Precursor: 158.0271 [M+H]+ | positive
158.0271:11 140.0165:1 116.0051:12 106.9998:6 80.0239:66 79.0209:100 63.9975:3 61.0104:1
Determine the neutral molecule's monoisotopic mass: 157.0197. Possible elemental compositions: C6H7NO2S (+0.5 ppm), C4HF2N5 (-1.1 ppm). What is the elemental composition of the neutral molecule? C6H7NO2S. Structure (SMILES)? Cc1nsc(C)c1C(=O)O. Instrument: Orbitrap ID-X. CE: 20% (normalized).
